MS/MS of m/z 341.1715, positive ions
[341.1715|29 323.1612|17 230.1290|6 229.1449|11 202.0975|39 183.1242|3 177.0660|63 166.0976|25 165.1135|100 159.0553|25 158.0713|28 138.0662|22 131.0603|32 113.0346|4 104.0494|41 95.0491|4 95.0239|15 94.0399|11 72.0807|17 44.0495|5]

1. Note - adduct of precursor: [M+H]+
2. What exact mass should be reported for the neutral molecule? 340.1648
3. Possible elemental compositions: C17H20N6O2 (-1.6 ppm), C19H29ClOS (+4.3 ppm), C11H26Cl2N8 (-4.5 ppm); 26 CHNOPSFCl formulas within 5 ppm
4. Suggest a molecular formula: C17H20N6O2
5. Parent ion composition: C17H21N6O2+
6. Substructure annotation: amide; benzene ring; pyrazole
7. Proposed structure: CCN(CCNC(=O)c1ccn[nH]1)C(=O)c1cc(C)cc2cn[nH]c12
8. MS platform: Orbitrap ID-X
9. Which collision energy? stepped or merged NCE 15/20/60
